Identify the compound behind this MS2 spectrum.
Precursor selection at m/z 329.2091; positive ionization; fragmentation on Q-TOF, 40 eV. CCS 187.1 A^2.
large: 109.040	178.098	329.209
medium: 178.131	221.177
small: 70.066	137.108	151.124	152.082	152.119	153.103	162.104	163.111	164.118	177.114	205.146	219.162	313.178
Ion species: [M+H]+
Chemical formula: C17H24N6O
Substructures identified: amide, aniline nitrogen, piperazine, pyrazole, pyrimidine
Suggested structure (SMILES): Cc1cc(N2CCN(C(=O)c3cnn(C)c3)CC2)nc(C(C)C)n1
Best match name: 4-methyl-6-[4-(1-methyl-1H-pyrazole-4-carbonyl)piperazin-1-yl]-2-(propan-2-yl)pyrimidine
